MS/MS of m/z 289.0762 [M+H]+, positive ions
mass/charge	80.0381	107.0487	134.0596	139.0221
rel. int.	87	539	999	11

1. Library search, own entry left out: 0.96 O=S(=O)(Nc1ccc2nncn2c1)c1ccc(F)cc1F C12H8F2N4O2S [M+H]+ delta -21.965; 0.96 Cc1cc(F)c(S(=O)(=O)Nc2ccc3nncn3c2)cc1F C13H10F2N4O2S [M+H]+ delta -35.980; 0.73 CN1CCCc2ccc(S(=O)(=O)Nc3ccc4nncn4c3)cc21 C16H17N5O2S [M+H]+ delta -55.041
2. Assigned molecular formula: C13H12N4O2S
3. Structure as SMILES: Cc1cccc(S(=O)(=O)Nc2ccc3nncn3c2)c1
4. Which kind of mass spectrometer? Bruker timsTOF Pro 2
5. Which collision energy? 40 eV
6. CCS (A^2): 169.2
